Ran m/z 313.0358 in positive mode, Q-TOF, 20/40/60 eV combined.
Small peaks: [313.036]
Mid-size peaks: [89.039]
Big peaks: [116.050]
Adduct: [M+H]+
Neutral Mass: 312.0277
Candidate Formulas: C17H12O2S2 (+2.1 ppm), C14H8ClF3N2O (+2.6 ppm), C7H10F2N6O2S2 (+3.4 ppm), C11H6F2N4O5 (-6.7 ppm), C9H5FN6O6 (+9.8 ppm); 88 CHNOPSFCl formulas within 10 ppm
Formula: C14H8ClF3N2O
Precursor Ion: C14H9ClF3N2O+
Groups: nitrile; benzene ring; pyridine; trifluoromethyl; aryl chloride
Smiles: C(#N)c1ccc(Cn2cc(C(F)(F)F)cc(Cl)c2=O)cc1
